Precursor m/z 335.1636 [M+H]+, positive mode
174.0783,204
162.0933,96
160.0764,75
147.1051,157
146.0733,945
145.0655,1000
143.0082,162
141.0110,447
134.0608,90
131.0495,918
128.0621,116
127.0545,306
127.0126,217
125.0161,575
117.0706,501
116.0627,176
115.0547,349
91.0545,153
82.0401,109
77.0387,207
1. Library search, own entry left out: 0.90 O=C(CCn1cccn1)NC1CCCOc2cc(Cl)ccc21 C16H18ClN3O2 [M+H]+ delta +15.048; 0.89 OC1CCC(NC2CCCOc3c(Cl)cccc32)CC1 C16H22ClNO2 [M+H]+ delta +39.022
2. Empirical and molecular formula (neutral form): C17H23ClN4O
3. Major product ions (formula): 145.0655 C10H9O+, 141.0110 C7H6ClO+, 131.0495 C9H7O+, 125.0161 C7H6Cl+, 117.0706 C9H9+
4. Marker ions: 125.0161 = chlorobenzyl, 91.0545 = benzyl/tropylium, 77.0387 = phenyl
5. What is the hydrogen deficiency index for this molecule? 8
6. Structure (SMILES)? CC(C)(C)n1cc(CNC2CCCOc3c(Cl)cccc32)nn1
7. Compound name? N-[(1-tert-butyl-1H-1,2,3-triazol-4-yl)methyl]-9-chloro-2,3,4,5-tetrahydro-1-benzoxepin-5-amine
8. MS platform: Bruker timsTOF Pro 2
9. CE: 60 eV
10. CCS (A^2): 181.3
